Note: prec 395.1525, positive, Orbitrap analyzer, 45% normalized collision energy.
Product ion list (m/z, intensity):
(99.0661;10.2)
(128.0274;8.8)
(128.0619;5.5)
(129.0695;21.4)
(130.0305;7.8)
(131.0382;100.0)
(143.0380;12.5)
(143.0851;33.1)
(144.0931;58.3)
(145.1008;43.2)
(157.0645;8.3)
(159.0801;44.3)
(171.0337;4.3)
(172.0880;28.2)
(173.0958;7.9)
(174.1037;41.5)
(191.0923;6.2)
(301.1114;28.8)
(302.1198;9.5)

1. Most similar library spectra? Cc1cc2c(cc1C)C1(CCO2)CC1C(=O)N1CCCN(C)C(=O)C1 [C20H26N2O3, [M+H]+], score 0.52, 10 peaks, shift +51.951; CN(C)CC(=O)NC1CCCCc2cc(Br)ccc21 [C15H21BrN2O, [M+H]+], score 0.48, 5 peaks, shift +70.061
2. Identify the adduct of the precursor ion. [M+H]+
3. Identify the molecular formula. C21H22N4O2S
4. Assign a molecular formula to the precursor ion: C21H23N4O2S+
5. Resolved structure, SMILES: O=C(CSc1nnc(COc2ccccc2)n1N)c1ccc2c(c1)CCCC2
